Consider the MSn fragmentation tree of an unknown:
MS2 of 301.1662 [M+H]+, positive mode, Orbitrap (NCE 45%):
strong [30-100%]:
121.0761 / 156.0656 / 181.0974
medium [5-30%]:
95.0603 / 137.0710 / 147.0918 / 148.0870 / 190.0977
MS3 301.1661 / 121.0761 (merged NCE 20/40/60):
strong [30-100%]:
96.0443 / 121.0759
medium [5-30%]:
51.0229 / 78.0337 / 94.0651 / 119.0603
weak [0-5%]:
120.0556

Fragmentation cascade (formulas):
C16H21N4O2+, minus C9H12N2O2 gives C7H9N2+
FORMULA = C16H20N4O2
SMILES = CC(C)c1cc(C(=O)N2CCN(c3ccccn3)CC2)no1
